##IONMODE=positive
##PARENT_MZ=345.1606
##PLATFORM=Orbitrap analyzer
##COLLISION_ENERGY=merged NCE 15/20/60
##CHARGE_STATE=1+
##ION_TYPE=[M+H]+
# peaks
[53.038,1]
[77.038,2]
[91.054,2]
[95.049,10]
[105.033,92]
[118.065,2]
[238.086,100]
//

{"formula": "C22H20N2O2", "smiles": "CN(C(=O)c1ccccc1)c1ccccc1C(=O)NCc1ccccc1"}
